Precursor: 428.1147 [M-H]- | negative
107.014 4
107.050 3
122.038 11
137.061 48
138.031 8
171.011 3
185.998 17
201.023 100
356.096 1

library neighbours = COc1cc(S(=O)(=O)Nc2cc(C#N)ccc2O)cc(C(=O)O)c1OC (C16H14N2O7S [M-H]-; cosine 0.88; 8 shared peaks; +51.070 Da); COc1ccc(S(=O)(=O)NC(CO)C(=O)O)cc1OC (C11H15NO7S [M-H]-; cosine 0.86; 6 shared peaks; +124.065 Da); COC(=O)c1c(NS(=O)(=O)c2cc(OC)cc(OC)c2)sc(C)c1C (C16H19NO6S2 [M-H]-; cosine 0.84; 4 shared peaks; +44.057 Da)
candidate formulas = C10H20F5N7O4S (+0.5 ppm), C17H20F5NO6 (+2.1 ppm), C21H23F4NS2 (+2.7 ppm), C22H23NO6S (-6.1 ppm), C10H26ClFN5O8P (+6.6 ppm); 214 CHNOPSFCl formulas within 10 ppm
formula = C22H23NO6S
precursor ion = C22H22NO6S-
fragments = 201.023 C8H9O4S-, 185.998 C7H6O4S-, 171.011 C7H7O3S-, 137.061 C8H9O2-, 122.038 C7H6O2-, 107.050 C7H7O-
rdbe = 12
smiles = CCOC(=O)C(NS(=O)(=O)c1ccc(OC)c(OC)c1)c1cccc2ccccc12
instrument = Bruker timsTOF Pro 2
collision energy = 40 eV
ccs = 201.0
